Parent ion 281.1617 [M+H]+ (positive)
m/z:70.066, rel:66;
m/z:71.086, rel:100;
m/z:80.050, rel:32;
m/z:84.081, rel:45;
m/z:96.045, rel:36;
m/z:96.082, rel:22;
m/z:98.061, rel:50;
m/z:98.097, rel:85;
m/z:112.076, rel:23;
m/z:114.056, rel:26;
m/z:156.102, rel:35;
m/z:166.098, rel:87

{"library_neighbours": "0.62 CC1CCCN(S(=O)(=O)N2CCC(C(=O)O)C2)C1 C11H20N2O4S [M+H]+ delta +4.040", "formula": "C13H20N4O3", "groups": "carboxylic acid; amide; pyrrolidine", "smiles": "N1(C(=O)c2cn(CCC(C)C)nn2)CCCC1C(=O)O", "instrument": "Bruker timsTOF Pro 2", "collision_energy": "40 eV"}
